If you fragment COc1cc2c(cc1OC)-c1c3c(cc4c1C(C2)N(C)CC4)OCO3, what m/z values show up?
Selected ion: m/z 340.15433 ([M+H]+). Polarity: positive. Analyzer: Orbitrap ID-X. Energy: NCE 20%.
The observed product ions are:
+++, >30% | 309.11194 [C19H17O4+] 279.10144 [C18H15O3+]
++, 5-30% | 340.15390 [C20H22NO4+]
+, <5% | 278.09390 [C18H14O3+]
